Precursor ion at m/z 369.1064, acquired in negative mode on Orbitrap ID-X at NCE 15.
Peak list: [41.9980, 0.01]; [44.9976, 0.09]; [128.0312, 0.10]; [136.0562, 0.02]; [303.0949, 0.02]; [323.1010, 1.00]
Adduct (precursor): [M+HCOO]-. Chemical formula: C16H15F3N2O2. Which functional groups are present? methoxy; urea; benzene ring; aryl fluoride. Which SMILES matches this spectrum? COC(CNC(=O)Nc1c(F)cccc1F)c1cccc(F)c1.
